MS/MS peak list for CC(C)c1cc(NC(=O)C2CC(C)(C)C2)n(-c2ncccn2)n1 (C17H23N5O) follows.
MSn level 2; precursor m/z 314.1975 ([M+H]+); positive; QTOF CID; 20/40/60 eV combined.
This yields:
83.086 22
145.052 38
162.079 94
188.094 58
204.126 999
314.198 530
